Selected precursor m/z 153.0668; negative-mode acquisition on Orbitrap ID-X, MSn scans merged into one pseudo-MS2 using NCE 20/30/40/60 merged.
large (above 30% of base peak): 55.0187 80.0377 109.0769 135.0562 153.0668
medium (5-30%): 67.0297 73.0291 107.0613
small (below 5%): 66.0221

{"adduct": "[M-H]-", "neutral_mass": "154.0742", "precursor_ion": "C7H9N2O2-", "fragments": "135.0562 C7H7N2O-; 109.0769 C6H9N2-; 107.0613 C6H7N2-; 80.0377 C4H4N2-; 73.0291 C3H5O2-; 67.0297 C3H3N2-; 55.0187 C3H3O-", "neutral_losses": "H2O (water) to 135.0562, CO2 (carbon dioxide) to 109.0769, CH2O2 (formic acid (or H2O + CO)) to 107.0613", "formula": "C7H10N2O2", "rdbe": "4", "class": "Organoheterocyclic compounds / Azoles", "groups": "carboxylic acid, imidazole", "smiles": "CC(Cc1cnc[nH]1)C(=O)O"}
